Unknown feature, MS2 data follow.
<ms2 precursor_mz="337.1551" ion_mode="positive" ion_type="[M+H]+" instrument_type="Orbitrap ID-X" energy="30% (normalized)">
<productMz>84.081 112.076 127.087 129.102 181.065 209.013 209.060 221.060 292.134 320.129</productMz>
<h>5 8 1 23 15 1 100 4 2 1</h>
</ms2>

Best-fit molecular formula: C20H20N2O3. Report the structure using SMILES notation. O=C(N)C1CCCN(C(=O)Cc2cc3c(ccc4ccccc43)o2)C1.
